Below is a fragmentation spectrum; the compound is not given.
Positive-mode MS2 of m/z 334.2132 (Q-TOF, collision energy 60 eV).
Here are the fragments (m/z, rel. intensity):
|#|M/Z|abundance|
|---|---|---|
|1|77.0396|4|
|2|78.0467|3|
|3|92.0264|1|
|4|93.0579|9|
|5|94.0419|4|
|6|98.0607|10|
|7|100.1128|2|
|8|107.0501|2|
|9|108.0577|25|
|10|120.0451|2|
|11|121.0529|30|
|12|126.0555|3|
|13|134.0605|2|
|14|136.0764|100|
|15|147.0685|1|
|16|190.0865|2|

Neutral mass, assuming [M+H]+: 334.2132 - 1.0073 = 333.2059 Da.
formula_candidates=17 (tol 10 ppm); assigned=C18H27N3O3; error=+2.0 ppm; rdbe=7
The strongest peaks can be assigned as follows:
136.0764 C8H10NO+, loss of C10H18N2O2
121.0529 C7H7NO+, loss of C11H21N2O2
98.0607 C5H8NO+, loss of C13H20N2O2
93.0579 C6H7N+, loss of C12H21N2O3
77.0396 C6H5+, loss of C12H23N3O3; phenyl
Cleavage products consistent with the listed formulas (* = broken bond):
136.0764 *CN(*)c1ccc(OC)cc1
121.0529 *N(*)c1ccc(OC)cc1
77.0396 *c1ccc(*)cc1
Compound: CCN(CC)CCNC(=O)C1CC(=O)N(c2ccc(OC)cc2)C1; Formula: C18H27N3O3
Without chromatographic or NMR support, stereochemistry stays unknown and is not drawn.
